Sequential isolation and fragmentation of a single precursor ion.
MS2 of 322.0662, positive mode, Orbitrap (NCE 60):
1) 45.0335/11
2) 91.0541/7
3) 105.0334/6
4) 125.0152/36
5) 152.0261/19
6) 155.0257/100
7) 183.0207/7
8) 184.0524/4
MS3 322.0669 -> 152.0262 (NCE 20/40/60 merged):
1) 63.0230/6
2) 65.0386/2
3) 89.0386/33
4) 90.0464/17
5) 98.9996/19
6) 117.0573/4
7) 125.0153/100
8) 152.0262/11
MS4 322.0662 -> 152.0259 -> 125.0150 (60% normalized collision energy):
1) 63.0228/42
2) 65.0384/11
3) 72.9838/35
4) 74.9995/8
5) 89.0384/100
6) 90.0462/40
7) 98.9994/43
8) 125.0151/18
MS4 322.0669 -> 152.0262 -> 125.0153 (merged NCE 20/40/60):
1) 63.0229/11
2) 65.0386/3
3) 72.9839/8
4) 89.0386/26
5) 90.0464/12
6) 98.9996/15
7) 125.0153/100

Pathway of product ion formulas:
C16H17ClNO2S+ -(C8H10O2S)-> C8H7ClN+ -(CHN)-> C7H6Cl+
C16H17ClNO2S+ -(C8H10O2S)-> C8H7ClN+ -(CHN)-> C7H6Cl+
Which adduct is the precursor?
[M+H]+
Which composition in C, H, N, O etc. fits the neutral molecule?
C16H16ClNO2S
Which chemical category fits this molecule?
Carboxylic acids and derivatives / Amino acids, peptides, and analogues
Exam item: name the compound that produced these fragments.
clopidogrel
Suggested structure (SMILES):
COC(=O)C(c1ccccc1Cl)N1CCc2sccc2C1
